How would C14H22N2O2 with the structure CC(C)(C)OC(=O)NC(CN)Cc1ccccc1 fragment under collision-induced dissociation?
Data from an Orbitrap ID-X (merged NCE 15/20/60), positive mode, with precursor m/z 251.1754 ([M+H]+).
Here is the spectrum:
91.054 100 [C7H7+], 115.054 3 [C9H7+], 117.070 26 [C9H9+], 134.097 45 [C9H12N+], 151.123 71 [C9H15N2+], 178.087 3 [C10H12NO2+], 195.113 67 [C10H15N2O2+]
